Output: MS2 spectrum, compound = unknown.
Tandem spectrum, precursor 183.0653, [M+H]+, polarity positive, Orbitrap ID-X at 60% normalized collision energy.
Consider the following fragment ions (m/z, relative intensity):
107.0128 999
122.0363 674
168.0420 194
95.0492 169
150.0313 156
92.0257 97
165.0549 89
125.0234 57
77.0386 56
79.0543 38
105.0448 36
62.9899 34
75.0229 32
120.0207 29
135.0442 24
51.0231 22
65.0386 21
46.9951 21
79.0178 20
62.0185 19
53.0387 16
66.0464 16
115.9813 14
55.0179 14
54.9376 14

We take [M+H]+, so the intact neutral weighs 183.0653 - 1.0073 = 182.0580 Da.
At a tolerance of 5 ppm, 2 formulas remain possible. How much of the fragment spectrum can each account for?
C9H10O4 +0.6 ppm, 95%
C7H12F2OS +1.8 ppm, 21%
Only C9H10O4 explains m/z 107.0128, assigning it to C6H3O2+; C7H12F2OS does not.
C9H10O4 (+0.6 ppm, RDBE 5) gives the best fit to the product ions.
Identify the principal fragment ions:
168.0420 C8H8O4+, loss of a methyl radical (CH3)
165.0549 C9H9O3+, loss of water (H2O)
150.0313 C8H6O3+, loss of CH5O
125.0234 C6H5O3+, loss of C3H6O
122.0363 C7H6O2+, loss of C2H5O2
107.0128 C6H3O2+, loss of C3H8O2
95.0492 C6H7O+, loss of C3H4O3
92.0257 C6H4O+, loss of C3H7O3
77.0386 C6H5+, loss of C3H6O4; phenyl
Q: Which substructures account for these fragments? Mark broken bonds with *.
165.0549 *C(=O)c1c(OC)cccc1OC
NP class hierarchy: Shikimates and Phenylpropanoids / Phenolic acids (C6-C1)
Known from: Molineria capitulata, Curculigo orchioides
It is 2,6-DIMETHOXYBENZOIC ACID, C9H10O4; SMILES string COc1cccc(OC)c1C(=O)O.
